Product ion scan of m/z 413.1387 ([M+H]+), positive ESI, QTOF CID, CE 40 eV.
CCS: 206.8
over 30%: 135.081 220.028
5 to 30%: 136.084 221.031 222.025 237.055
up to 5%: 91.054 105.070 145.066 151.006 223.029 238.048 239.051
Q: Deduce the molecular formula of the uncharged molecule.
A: C21H21ClN4O3
Q: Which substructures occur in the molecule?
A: ester; amide; methoxy; benzene ring; aryl chloride
Q: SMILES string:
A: C(=O)(CC(NC(=O)c1nc(C)n(-c2ccc(Cl)cc2)n1)c1ccc(C)cc1)OC
